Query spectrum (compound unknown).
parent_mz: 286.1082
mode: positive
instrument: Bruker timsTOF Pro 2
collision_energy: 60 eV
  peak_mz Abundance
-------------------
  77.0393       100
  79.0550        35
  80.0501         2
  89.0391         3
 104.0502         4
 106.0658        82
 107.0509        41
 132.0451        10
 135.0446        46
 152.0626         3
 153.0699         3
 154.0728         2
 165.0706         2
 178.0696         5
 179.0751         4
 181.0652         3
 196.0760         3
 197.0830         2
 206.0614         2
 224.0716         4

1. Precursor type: [M+H]+
2. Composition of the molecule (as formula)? C16H15NO4
3. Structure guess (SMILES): Cc1ccc(C(=O)Nc2cccc(CC(=O)O)c2)c(O)c1
4. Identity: 2-[3-(2-hydroxy-4-methylbenzamido)phenyl]acetic acid
